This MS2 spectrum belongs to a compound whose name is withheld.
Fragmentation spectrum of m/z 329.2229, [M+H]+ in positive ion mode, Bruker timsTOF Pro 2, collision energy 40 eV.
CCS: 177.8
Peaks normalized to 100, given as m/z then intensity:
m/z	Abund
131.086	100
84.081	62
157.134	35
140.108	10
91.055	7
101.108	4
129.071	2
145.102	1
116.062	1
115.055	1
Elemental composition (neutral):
C20H28N2O2
List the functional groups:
amide; benzene ring; piperidine
Elucidated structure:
CCC(=O)NC1CCCN(C(=O)CC2CCCc3ccccc32)C1
